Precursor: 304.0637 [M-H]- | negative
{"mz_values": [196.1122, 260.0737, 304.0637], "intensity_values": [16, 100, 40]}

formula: C15H15NO4S
precursor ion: C15H14NO4S-
fragments: 260.0737 C14H14NO2S-
name: 2-(2,5-Dimethyl-benzenesulfonylamino)-benzoic acid
smiles: Cc1ccc(C)c(S(=O)(=O)Nc2ccccc2C(=O)O)c1
instrument: Orbitrap ID-X
collision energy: NCE 30%
